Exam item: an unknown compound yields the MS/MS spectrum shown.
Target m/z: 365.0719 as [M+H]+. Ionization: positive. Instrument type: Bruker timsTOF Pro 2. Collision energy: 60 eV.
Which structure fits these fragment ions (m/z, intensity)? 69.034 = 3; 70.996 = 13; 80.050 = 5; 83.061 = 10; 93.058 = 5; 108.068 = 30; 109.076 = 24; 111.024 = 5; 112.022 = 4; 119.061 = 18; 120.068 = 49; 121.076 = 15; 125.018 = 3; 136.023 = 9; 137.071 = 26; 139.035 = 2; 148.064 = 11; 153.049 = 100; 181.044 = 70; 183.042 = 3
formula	C15H13FN4O4S
smiles	O=C(Cc1csc(N2CCCC2=O)n1)Nc1ccc(F)c([N+](=O)[O-])c1
